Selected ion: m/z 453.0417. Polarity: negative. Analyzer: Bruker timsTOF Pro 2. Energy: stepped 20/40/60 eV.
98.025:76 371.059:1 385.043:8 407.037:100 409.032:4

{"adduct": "[M+HCOO]-", "neutral_mass": "408.0444", "candidate_formulas": "C17H10F6O5 (+0.6 ppm), C12H12Cl2F2N8O2 (+1.6 ppm), C19H15Cl2FN2O3 (-2.2 ppm), C17H20Cl2FO4P (-6.2 ppm); 274 CHNOPSFCl formulas within 10 ppm", "formula": "C19H15Cl2FN2O3", "precursor_ion": "C20H16Cl2FN2O5-", "neutral_losses": "CH2O2 (formic acid from the adduct) to 407.037", "rdbe": "12", "smiles": "O=C(NCCN1C(=O)CCC1=O)c1ccc(F)cc1-c1ccc(Cl)c(Cl)c1"}
